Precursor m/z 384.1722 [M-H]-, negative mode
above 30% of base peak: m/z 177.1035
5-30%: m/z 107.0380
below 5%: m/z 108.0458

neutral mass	385.1802
candidate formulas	C15H25FN7O2P (+0.9 ppm), C21H24FN3O3 (-1.8 ppm), C10H28N9O3PS (+5.5 ppm), C15H30F2N3O2PS (+7.9 ppm); 76 CHNOPSFCl formulas within 10 ppm
formula	C21H24FN3O3
groups	phenol, aniline nitrogen, urea, benzene ring, piperazine, aryl fluoride
smiles	C1CN(c2ccccc2O)CCN1C(=O)NC1CCCOc2ccc(F)cc21
name	N-(7-fluoro-2,3,4,5-tetrahydro-1-benzoxepin-5-yl)-4-(2-hydroxyphenyl)piperazine-1-carboxamide
instrument	Bruker timsTOF Pro 2
collision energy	40 eV
ccs	186.4
